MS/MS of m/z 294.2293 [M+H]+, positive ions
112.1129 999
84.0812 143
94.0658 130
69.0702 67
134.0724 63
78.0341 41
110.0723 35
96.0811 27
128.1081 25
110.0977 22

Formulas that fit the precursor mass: C15H27N5O (+1.6 ppm), C14H32ClN3O (-4.7 ppm), C14H31NO5 (+6.1 ppm); 6 CHNOPSFCl formulas within 10 ppm
Formula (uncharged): C15H27N5O
Exercise: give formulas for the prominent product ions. 134.0724 C7H8N3+; 112.1129 C7H14N+; 110.0723 C5H8N3+; 94.0658 C6H8N+; 84.0812 C5H10N+; 78.0341 C5H4N+; 69.0702 C5H9+
The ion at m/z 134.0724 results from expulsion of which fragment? C8H20N2O
Are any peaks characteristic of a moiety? 84.0812 = tetrahydropyridinium (piperidine type)
Inferred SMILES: COC1CC(c2nc(C)n[nH]2)N(CCN2CCCCC2)C1
Instrument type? Bruker timsTOF Pro 2
Collision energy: 60 eV
Collision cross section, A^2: 167.4
